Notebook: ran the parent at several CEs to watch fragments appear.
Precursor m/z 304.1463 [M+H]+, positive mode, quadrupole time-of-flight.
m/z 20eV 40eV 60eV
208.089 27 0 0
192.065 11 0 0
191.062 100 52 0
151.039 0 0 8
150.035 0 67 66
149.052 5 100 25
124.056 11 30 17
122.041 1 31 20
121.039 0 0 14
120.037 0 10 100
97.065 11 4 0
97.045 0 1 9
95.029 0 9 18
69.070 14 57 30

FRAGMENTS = 208.089 C10H11FN3O+, 191.062 C10H8FN2O+, 150.035 C8H5FNO+, 149.052 C8H6FN2+, 124.056 C7H7FN+, 122.041 C7H5FN+, 97.065 C6H9O+, 95.029 C6H4F+
FORMULA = C16H18FN3O2
SMILES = Cc1nc(C(NC(=O)C2CCCC2)c2ccccc2F)no1
